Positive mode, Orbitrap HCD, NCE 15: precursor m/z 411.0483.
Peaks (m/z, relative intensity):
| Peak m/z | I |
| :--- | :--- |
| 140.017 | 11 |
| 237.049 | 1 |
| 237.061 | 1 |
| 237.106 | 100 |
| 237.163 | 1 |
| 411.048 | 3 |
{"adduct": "[M+H]+", "formula": "C16H19BrN4O2S", "fragments": "237.106 C12H17N2OS+; 140.017 C6H6NOS+", "smiles": "Cc1nc(C)c(C(=O)N2CCCC(COc3ncc(Br)cn3)C2)s1"}
